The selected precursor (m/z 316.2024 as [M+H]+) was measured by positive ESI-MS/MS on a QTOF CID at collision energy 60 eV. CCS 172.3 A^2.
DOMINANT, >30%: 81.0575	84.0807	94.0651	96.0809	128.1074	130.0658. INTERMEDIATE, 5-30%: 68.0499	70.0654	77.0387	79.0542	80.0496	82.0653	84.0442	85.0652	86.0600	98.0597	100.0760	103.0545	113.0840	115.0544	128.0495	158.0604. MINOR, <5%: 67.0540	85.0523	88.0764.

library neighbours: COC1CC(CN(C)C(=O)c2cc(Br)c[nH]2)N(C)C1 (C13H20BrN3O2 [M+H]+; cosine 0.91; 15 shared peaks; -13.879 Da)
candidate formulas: C18H25N3O2 (+1.4 ppm), C13H28F3N3S (-1.5 ppm), C16H30NO3P (-3.8 ppm); 18 CHNOPSFCl formulas within 10 ppm
formula: C18H25N3O2
smiles: COC1CC(CN(C)Cc2cc3ccccc3[nH]c2=O)N(C)C1
name: 3-[({[(2S,4S)-4-methoxy-1-methylpyrrolidin-2-yl]methyl}(methyl)amino)methyl]-1,2-dihydroquinolin-2-one
